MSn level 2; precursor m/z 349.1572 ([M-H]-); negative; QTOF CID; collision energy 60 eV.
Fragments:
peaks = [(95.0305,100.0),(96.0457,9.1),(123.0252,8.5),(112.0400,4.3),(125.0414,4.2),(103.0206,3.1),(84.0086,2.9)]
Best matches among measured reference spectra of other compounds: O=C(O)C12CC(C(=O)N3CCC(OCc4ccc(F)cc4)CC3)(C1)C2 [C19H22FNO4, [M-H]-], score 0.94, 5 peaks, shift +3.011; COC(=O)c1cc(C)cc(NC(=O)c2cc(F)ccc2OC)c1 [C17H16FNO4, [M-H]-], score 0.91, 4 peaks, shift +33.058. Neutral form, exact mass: 350.1642. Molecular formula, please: C18H23FN2O4. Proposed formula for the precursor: C18H22FN2O4-. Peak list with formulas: 125.0414 C7H6FO-; 123.0252 C7H4FO-; 112.0400 C5H6NO2-; 96.0457 C5H6NO-; 95.0305 C6H4F-. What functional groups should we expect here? carboxylic acid, amide, secondary amine, benzene ring, piperidine, pyrrolidine, aryl fluoride. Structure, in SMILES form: O=C(O)C1CCC(C(=O)N2CCC(OCc3ccc(F)cc3)CC2)N1.
